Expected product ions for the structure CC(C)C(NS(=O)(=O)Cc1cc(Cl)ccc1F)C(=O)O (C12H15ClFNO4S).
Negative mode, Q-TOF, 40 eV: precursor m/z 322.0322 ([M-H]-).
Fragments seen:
ProductMz	Abund [%]	assignment
116.0722	79	C5H10NO2-
126.0115	6
143.0074	100	C7H5ClF-
154.0071	33
201.9734	26	C7H5ClNO2S-
222.0693	5
